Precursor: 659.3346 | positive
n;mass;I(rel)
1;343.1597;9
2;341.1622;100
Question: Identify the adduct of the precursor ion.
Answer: [2M+Na]+
Question: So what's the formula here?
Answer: C13H26N4O3S
Question: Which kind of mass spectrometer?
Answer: Bruker timsTOF Pro 2
Question: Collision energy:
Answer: stepped 20/40/60 eV
Question: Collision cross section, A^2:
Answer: 244.4
